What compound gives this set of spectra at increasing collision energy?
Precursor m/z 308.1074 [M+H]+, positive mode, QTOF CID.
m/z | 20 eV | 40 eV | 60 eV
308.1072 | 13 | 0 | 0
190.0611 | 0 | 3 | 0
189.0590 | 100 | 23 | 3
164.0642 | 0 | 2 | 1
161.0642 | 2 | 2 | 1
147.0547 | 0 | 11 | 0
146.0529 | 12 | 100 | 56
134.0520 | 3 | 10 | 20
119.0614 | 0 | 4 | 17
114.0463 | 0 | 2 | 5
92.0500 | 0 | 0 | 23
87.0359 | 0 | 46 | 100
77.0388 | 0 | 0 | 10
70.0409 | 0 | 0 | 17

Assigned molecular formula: C12H11F2N7O
Write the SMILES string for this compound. O=c1n(Cc2ncnn2CC(F)F)nnn1-c1ccccc1
